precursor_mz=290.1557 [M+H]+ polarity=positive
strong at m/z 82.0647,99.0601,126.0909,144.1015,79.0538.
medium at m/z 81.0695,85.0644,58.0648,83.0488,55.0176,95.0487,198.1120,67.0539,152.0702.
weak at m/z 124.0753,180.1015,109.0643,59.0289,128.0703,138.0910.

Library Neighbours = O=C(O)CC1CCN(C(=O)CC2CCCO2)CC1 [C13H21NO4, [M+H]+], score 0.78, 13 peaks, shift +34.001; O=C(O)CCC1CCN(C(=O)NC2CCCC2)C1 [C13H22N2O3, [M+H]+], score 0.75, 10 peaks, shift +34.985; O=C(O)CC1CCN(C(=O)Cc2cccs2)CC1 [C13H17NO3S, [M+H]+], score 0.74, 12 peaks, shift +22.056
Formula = C14H21F2NO3
Fragments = 144.1015 C7H14NO2+, 126.0909 C7H12NO+, 99.0601 C6H8F+, 82.0647 C5H8N+, 79.0538 C6H7+
Smiles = O=C(O)CC1CCN(C(=O)C2CCC(F)(F)CC2)CC1
Instrument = Orbitrap ID-X
Collision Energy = NCE 60
